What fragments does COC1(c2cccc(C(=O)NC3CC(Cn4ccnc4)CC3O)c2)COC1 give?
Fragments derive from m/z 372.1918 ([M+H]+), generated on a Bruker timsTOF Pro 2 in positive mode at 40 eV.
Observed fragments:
133.066 (12), 159.045 (21), 161.061 (82), 178.087 (9), 191.071 (100), 274.145 (8), 304.155 (9)
Collision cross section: 196.5
